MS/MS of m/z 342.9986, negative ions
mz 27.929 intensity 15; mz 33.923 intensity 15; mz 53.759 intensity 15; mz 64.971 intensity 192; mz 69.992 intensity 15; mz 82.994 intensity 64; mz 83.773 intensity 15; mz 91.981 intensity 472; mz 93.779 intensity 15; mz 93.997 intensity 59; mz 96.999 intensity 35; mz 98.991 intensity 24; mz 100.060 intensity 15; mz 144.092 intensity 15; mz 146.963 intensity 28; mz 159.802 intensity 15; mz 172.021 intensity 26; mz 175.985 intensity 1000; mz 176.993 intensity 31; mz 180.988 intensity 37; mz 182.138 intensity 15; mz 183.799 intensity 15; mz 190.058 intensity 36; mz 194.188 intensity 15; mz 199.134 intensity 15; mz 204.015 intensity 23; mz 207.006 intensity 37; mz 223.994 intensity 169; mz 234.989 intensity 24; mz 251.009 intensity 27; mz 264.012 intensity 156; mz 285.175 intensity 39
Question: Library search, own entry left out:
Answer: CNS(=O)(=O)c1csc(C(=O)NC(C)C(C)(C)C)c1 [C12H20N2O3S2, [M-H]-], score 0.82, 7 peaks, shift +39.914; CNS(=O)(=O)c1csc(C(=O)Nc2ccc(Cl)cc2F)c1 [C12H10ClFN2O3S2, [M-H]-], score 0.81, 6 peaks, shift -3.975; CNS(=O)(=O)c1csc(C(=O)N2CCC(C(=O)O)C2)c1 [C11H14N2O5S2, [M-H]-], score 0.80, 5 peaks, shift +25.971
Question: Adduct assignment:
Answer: [M-H]-
Question: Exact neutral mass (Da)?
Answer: 344.0056
Question: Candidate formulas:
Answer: C13H13ClN2O3S2 (+0.8 ppm), C17H10FO3PS (-3.9 ppm), C17H4F4N2S (+8.0 ppm); 144 CHNOPSFCl formulas within 10 ppm
Question: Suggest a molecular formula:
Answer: C13H13ClN2O3S2
Question: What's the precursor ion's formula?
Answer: C13H12ClN2O3S2-
Question: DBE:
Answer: 8
Question: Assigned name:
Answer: N-[(3-chlorophenyl)methyl]-4-(methylsulfamoyl)thiophene-2-carboxamide
Question: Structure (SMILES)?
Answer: CNS(=O)(=O)c1csc(C(=O)NCc2cccc(Cl)c2)c1
Question: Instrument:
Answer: Bruker timsTOF Pro 2
Question: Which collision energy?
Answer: 40 eV
Question: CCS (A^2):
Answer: 185.7
